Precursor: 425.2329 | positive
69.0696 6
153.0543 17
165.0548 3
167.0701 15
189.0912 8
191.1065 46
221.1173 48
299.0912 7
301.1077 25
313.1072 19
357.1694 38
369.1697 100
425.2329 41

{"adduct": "[M+H]+", "formula": "C26H32O5", "class": "O-methylated isoflavonoids", "np_class": "Shikimates and Phenylpropanoids / Isoflavonoids / Isoflavanones", "smiles": "COc1c(CC=C(C)C)c(O)cc2c1CC(c1ccc(O)c(CC=C(C)C)c1O)CO2", "name": "Licoricidin", "main_genus": "Glycyrrhiza", "instrument": "Orbitrap ID-X", "collision_energy": "NCE 15%"}
